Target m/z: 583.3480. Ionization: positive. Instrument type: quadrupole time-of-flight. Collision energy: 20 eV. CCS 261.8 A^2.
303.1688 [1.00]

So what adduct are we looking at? [2M+Na]+
Predicted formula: C15H24N2O3
MS2 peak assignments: 303.1688 C15H24N2NaO3+
